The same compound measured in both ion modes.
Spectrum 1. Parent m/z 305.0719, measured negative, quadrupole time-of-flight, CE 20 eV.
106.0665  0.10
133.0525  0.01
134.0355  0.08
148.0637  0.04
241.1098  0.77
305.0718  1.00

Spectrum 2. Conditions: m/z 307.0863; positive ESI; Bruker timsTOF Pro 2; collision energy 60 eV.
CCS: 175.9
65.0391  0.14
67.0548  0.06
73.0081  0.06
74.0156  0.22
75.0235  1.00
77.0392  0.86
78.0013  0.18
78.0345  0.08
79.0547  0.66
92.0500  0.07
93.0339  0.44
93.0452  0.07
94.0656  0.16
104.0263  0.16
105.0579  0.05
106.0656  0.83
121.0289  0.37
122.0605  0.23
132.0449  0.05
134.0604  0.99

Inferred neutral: 306.0792 from 305.0719 as [M-H]-; 306.0790 from 307.0863 as [M+H]+
formula	C13H14N4O3S
fragments	from the [M+H]+ precursor, 134.0604 C8H8NO+; 106.0656 C7H8N+; 79.0547 C6H7+; 77.0392 C6H5+; 75.0235 C6H3+
smiles	CNS(=O)(=O)c1ccc(C(=O)NCc2ncccn2)cc1
